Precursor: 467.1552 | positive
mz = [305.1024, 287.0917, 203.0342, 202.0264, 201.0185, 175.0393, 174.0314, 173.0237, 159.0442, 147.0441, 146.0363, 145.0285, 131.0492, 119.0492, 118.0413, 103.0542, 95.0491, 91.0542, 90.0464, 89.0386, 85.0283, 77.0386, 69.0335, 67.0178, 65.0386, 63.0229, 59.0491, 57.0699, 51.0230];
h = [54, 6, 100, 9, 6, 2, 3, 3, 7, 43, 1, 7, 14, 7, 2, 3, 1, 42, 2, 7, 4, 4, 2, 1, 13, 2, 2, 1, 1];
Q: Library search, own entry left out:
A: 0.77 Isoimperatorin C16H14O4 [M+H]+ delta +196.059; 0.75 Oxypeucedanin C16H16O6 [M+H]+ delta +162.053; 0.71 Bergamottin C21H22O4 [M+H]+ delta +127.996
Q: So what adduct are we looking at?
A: [M+H]+
Q: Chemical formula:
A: C22H26O11
Q: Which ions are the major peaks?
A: 305.1024 C16H17O6+, 203.0342 C11H7O4+, 202.0264 C11H6O4+, 159.0442 C10H7O2+, 65.0386 C5H5+
Q: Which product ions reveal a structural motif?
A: 77.0386 = phenyl
Q: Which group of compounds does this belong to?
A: Phenylpropanoids and polyketides > Coumarins and derivatives > Furanocoumarins
Q: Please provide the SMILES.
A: C(O)(COc1c2ccoc2cc2oc(=O)ccc12)C(C)(C)OC1OC(CO)C(O)C(O)C1O
Q: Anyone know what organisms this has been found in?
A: Prangos pabularia
Q: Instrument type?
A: Orbitrap ID-X, MSn scans merged into one pseudo-MS2
Q: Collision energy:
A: stepped or merged NCE 20/40/45/60
